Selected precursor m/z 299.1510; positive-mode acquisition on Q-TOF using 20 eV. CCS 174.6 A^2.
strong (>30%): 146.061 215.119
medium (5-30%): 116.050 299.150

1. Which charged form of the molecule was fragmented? [M+H]+
2. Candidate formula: C16H18N4O2
3. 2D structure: COc1cc(C#N)ccc1CNC1(c2noc(C)n2)CCC1
4. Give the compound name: 3-methoxy-4-({[1-(5-methyl-1,2,4-oxadiazol-3-yl)cyclobutyl]amino}methyl)benzonitrile
